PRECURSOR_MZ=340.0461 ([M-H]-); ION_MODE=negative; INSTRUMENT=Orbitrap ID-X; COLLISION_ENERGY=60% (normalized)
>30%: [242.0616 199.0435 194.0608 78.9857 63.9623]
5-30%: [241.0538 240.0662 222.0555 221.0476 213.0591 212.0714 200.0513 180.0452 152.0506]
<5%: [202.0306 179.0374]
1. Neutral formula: C15H13F2NO4S
2. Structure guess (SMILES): c1cc(C(C)=O)cc(Oc2ccc(F)cc2F)c1NS(C)(=O)=O
